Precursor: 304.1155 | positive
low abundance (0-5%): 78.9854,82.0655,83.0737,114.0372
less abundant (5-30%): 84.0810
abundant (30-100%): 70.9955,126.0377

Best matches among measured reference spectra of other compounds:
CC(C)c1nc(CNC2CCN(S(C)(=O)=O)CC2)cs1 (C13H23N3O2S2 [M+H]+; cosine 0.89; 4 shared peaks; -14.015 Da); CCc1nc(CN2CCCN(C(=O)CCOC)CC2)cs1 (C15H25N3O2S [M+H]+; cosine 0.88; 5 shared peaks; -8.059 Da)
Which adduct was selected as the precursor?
[M+H]+
Give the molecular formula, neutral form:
C12H21N3O2S2
Which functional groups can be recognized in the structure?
secondary amine; sulfonamide; piperidine; thiazole
Give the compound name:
N-[(2-ethyl-1,3-thiazol-4-yl)methyl]-1-methanesulfonylpiperidin-4-amine
Structure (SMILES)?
CCc1nc(CNC2CCN(S(C)(=O)=O)CC2)cs1
MS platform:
Bruker timsTOF Pro 2
Energy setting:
60 eV
Collision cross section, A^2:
165.9
